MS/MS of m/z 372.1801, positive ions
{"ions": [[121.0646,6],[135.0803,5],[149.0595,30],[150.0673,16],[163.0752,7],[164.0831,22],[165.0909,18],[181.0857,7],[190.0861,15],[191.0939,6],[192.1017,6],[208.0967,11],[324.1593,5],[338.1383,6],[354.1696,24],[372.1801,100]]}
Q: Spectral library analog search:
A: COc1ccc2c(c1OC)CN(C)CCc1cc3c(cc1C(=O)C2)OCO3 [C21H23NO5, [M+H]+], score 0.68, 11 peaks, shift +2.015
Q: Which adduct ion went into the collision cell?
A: [M+H]+
Q: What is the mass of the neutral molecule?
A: 371.1733
Q: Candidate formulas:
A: C13H29N3O7S (+0.5 ppm), C21H25NO5 (-1.2 ppm), C17H21F4N5 (-1.3 ppm), C15H31Cl2N3O3 (-3.8 ppm); 29 CHNOPSFCl formulas within 5 ppm
Q: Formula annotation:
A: C21H25NO5
Q: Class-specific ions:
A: 121.0646 = methoxybenzyl
Q: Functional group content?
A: methoxy, benzene ring
Q: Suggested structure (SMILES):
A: c1cc2c(c(OC)c1OC)C[N+]1([O-])CCc3cc(OC)c(OC)cc3C1C2
Q: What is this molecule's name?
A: Corynoxidine
Q: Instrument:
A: Orbitrap ID-X
Q: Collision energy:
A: merged NCE 20/45/60
